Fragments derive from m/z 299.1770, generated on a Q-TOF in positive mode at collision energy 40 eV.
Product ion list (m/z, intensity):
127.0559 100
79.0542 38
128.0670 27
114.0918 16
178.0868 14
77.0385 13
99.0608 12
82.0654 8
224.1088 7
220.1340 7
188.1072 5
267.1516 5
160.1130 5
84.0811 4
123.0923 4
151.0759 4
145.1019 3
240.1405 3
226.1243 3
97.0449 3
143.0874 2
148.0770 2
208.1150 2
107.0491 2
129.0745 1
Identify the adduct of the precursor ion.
[M+H]+
Monoisotopic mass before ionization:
298.1693
Which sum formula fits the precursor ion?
C15H24FN2O3+
Give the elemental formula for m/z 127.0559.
C7H8FO+
To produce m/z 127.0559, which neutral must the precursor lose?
C8H16N2O2
Elemental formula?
C15H23FN2O3
Count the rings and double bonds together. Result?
5
Resolved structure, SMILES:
CNC(=O)C1(COC)CCCN1C(=O)C(F)=C1CCCC1
